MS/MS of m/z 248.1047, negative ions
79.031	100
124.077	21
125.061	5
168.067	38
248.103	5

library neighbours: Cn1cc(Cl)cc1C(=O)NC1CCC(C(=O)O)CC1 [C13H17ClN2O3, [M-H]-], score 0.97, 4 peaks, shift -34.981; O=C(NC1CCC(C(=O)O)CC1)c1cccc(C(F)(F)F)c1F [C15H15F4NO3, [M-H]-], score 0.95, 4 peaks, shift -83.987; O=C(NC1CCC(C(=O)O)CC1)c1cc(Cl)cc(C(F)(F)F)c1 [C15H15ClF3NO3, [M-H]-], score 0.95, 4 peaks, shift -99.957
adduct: [M-H]-
candidate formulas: C12H15N3O3 (+2.5 ppm), C11H20ClNO3 (-4.8 ppm), C7H15F4N3O2 (+7.8 ppm); 10 CHNOPSFCl formulas within 10 ppm
formula: C12H15N3O3
smiles: O=C(NC1CCC(C(=O)O)CC1)c1ccnnc1
instrument: Bruker timsTOF Pro 2
collision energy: 40 eV
ccs: 157.2
